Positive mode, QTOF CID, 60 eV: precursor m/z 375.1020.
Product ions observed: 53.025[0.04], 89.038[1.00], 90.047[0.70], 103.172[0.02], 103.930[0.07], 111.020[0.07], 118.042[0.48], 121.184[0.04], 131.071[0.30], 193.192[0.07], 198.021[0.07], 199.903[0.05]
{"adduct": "[M+H]+", "neutral_mass": "374.0936", "precursor_ion": "C18H19N2O5S+", "fragments": "198.021 C8H8NO3S+, 118.042 C8H6O+, 90.047 C7H6+, 89.038 C7H5+, 53.025 C3H3N+", "formula": "C18H18N2O5S", "rdbe": "11", "groups": "carboxylic acid, amide, sulfonamide, benzene ring", "smiles": "NS(=O)(=O)Cc1cccc(C(=O)N2Cc3ccccc3CC2C(=O)O)c1", "name": "2-[3-(sulfamoylmethyl)benzoyl]-1,2,3,4-tetrahydroisoquinoline-3-carboxylic acid"}
